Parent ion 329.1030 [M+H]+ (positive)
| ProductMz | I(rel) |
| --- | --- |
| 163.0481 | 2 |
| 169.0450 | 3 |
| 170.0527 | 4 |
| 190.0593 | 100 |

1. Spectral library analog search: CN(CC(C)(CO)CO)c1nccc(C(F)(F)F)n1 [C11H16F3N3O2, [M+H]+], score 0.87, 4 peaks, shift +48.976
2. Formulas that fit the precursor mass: C14H12F4N4O (+3.0 ppm), C18H16O6 (+3.2 ppm), C11H13FN6O5 (+7.9 ppm); 72 CHNOPSFCl formulas within 10 ppm
3. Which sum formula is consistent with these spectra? C14H12F4N4O
4. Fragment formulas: 170.0527 C7H6F2N3+
5. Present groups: amide; benzene ring; pyrimidine; trifluoromethyl; aryl fluoride
6. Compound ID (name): N-(3-fluorophenyl)-2-{methyl[4-(trifluoromethyl)pyrimidin-2-yl]amino}acetamide
7. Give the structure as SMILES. CN(CC(=O)Nc1cccc(F)c1)c1nccc(C(F)(F)F)n1
8. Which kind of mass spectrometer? Bruker timsTOF Pro 2
9. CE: 40 eV
10. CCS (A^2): 171.7
